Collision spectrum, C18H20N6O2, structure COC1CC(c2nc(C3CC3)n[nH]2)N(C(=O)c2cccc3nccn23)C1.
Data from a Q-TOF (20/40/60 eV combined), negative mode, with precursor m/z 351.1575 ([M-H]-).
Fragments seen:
319.1311;1.000 C17H15N6O- | 351.1584;0.931 C18H19N6O2- | 117.0451;0.858 C7H5N2- | 146.0718;0.509 C8H8N3- | 142.0415;0.240 C8H4N3- | 158.0712;0.225 C9H8N3- | 201.0764;0.166 C10H9N4O- | 160.0518;0.144 C8H6N3O- | 190.0995;0.115 C10H12N3O- | 91.0295;0.082 C5H3N2- | 320.1294;0.052 | 158.0778;0.039 | 133.0397;0.035 C7H5N2O- | 173.0828;0.029 C9H9N4- | 233.1056;0.027 C11H13N4O2-
Collision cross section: 203.6
